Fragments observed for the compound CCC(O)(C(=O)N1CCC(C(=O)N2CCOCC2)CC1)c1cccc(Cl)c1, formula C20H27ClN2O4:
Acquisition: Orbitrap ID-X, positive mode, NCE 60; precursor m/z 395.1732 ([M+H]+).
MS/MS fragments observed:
57.0332 4
70.0284 3
82.0648 20
84.0804 11
88.0753 10
112.0753 27
114.0546 3
115.0539 73
116.0617 100
125.0148 7
133.0644 11
143.0600 7
151.0305 95
182.1174 11
262.0992 3
